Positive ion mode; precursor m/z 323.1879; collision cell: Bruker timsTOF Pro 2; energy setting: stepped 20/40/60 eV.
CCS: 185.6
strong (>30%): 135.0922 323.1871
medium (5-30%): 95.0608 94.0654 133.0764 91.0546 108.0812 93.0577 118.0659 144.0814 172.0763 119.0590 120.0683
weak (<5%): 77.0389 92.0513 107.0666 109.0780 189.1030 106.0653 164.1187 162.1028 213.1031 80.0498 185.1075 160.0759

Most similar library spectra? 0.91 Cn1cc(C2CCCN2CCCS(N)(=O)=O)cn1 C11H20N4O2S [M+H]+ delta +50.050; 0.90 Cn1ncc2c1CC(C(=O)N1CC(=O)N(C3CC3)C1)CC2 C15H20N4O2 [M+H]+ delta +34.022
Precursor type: [M+H]+
Formula: C19H22N4O
Structure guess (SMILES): Cc1ccc(-c2cc(CN3CCCC3c3cnn(C)c3)on2)cc1
Chemical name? 5-{[2-(1-methyl-1H-pyrazol-4-yl)pyrrolidin-1-yl]methyl}-3-(4-methylphenyl)-1,2-oxazole
